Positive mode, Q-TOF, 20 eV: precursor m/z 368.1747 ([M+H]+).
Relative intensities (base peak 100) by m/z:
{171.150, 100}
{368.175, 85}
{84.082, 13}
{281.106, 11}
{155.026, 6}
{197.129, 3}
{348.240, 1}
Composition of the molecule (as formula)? C18H26ClN3O3
Give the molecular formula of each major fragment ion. 281.106 C14H18ClN2O2+; 171.150 C9H19N2O+; 155.026 C8H8ClO+; 84.082 C5H10N+
What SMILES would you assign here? COc1ccc(CNC(=O)N2CCCC2CN2CCOCC2)cc1Cl
